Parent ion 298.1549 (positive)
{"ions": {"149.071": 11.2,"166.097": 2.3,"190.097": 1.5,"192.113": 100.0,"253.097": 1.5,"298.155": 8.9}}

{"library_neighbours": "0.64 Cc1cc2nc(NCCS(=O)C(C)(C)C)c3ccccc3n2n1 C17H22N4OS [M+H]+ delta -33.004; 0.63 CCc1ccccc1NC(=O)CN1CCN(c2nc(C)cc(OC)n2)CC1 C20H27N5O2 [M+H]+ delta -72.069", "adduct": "[M+H]+", "candidate_formulas": "C17H19N3O2 (-0.3 ppm), C9H21ClFN7O (-1.3 ppm), C10H16FN9O (+4.8 ppm); 12 CHNOPSFCl formulas within 5 ppm", "formula": "C17H19N3O2", "precursor_ion": "C17H20N3O2+", "smiles": "CN(C)C(=O)c1ccc(N2CCOc3ccccc3C2)nc1", "instrument": "Orbitrap ID-X", "collision_energy": "30% (normalized)"}
